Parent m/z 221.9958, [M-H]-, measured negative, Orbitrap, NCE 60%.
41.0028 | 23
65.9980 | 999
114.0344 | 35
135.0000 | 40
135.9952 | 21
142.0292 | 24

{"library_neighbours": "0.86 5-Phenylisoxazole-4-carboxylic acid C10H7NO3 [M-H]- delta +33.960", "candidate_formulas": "C8H2FN3O4 (+0.6 ppm), C8H8ClF2NS (-1.5 ppm), C6H4F3N3OS (+1.6 ppm), C10H6ClNO3 (-2.4 ppm), C5H3F2N3O5 (-4.5 ppm); 7 CHNOPSFCl formulas within 5 ppm", "formula": "C10H6ClNO3", "precursor_ion": "C10H5ClNO3-", "fragments": "114.0344 C8H4N-, 65.9980 C3NO-", "smiles": "O=C(O)c1cnoc1-c1ccc(Cl)cc1", "name": "5-(4-chlorophenyl)-1,2-oxazole-4-carboxylic acid"}
